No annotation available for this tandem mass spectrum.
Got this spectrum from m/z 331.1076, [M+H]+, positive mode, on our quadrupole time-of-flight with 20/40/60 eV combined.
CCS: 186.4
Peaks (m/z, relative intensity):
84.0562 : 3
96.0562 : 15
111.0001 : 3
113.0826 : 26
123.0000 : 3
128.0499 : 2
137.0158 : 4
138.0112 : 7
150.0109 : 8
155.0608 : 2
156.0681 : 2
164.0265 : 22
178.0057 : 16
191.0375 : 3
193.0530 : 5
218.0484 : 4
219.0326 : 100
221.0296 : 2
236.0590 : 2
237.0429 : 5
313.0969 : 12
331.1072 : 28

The [M+H]+ assignment implies a neutral mass of 331.1076 - 1.0073 = 330.1003 Da.
Of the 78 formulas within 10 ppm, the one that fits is C15H15ClN6O (+2.2 ppm, RDBE 11).
Fragment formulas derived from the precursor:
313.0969 C15H14ClN6+, loss of water (H2O)
219.0326 C11H8ClN2O+, loss of C4H8N4
218.0484 C11H9ClN3+, loss of C4H7N3O
193.0530 C10H10ClN2+, loss of C5H6N4O
191.0375 C10H8ClN2+, loss of C5H8N4O
113.0826 C4H9N4+, loss of C11H7ClN2O
111.0001 C6H4Cl+, loss of C9H12N6O
96.0562 C4H6N3+, loss of C11H10ClN3O
Product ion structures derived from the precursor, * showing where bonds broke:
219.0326 *C(=O)c1nc(-c2cccc(Cl)c2)[nH]c1C
193.0530 *c1nc(-c2cccc(Cl)c2)[nH]c1C
191.0375 *c1nc(-c2cccc(Cl)c2)[nH]c1C
113.0826 *NCCc1nnc[nH]1
Structure: c1(-c2cccc(Cl)c2)nc(C(=O)NCCc2nnc[nH]2)c(C)[nH]1 (C15H15ClN6O).
